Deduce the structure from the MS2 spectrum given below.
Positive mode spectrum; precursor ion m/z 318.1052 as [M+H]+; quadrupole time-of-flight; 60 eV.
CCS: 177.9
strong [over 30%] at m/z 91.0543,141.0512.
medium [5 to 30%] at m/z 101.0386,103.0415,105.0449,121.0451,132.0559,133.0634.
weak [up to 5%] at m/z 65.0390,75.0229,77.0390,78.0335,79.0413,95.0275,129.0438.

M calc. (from [M+H]+): 318.1052 - 1.0073 = 317.0979 Da
formula_candidates=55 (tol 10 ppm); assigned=C16H13F2N3O2; error=+1.1 ppm; rdbe=11
Product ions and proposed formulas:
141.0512 C8H7F2+, loss of C8H7N3O2
132.0559 C7H6N3+, loss of C9H8F2O2
121.0451 C8H6F+, loss of C8H8FN3O2
103.0415 C7H5N+, loss of C9H9F2N2O2
101.0386 C8H5+, loss of C8H9F2N3O2
91.0543 C7H7+, loss of C9H7F2N3O2; benzyl/tropylium
Substructures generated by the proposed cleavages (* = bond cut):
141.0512 *Cc1ccc(C(F)F)cc1
132.0559 *Nc1ccc2[nH]nc(*)c2c1
103.0415 *NCc1ccc(*)cc1
91.0543 *Cc1ccc(*)cc1
The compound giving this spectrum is 5-({[4-(difluoromethyl)phenyl]methyl}amino)-1H-indazole-3-carboxylic acid, C16H13F2N3O2, SMILES O=C(O)c1n[nH]c2ccc(NCc3ccc(C(F)F)cc3)cc12.
